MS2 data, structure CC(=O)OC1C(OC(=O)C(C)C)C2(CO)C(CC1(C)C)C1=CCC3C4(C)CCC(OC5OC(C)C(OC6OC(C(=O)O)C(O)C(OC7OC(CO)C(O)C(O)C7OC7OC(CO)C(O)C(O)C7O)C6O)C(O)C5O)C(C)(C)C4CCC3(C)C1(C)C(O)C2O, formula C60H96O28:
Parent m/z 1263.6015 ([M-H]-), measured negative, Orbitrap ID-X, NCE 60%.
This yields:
5–30 % at m/z 73.0292 87.0084 113.0237.
> 30 % at m/z 71.0134 85.0292 87.0448 108.0212 109.0291.
